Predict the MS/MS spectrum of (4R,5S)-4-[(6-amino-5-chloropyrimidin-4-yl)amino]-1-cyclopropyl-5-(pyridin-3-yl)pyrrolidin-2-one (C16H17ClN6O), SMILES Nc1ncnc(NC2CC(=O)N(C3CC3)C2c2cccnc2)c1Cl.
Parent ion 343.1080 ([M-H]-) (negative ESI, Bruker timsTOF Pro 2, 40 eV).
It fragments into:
Big peaks, 30-100%	107.037 [C4H3N4-] 143.013 [C4H4ClN4-]
Mid-size peaks, 5-30%	78.036 [C5H4N-] 169.031
Small peaks, 0-5%	93.034 [C6H5O-] 131.063 199.089
CCS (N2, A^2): 179.5
